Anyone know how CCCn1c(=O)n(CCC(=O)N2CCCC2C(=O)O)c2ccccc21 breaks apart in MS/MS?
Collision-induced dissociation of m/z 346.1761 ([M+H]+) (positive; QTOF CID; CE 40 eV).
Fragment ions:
major, over 30% | 189.1010
moderate, 5 to 30% | 147.0557,148.0661,231.1167
minor, up to 5% | 177.1016
